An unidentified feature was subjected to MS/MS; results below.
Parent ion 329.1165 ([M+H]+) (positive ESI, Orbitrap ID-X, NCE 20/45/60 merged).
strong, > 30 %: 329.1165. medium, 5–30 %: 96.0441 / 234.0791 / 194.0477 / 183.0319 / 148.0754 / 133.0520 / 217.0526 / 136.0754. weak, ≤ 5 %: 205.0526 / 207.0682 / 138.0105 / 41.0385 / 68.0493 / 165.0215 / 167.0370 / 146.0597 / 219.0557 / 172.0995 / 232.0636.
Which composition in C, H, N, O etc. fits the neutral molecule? C17H17ClN4O. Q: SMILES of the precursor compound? c1(C#N)c(N2CC(COc3cccnc3)C2)nc(C)c(Cl)c1C.
